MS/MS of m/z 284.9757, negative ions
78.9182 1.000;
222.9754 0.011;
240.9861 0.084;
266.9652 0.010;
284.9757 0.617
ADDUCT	[M-H]-
NEUTRAL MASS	285.9841
FORMULA	C11H11BrO4
PRECURSOR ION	C11H10BrO4-
DIAGNOSTIC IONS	78.9182 = bromide
SMILES	O=C(O)CC(CC(=O)O)c1ccccc1Br
INSTRUMENT	Orbitrap ID-X
COLLISION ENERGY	NCE 20%
